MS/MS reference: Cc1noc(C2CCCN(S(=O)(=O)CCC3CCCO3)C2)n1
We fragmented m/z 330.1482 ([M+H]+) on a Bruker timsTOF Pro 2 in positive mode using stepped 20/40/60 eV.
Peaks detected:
71.049 56
79.054 153
81.070 581
97.065 312
163.043 999
165.040 66
168.114 99
330.149 180
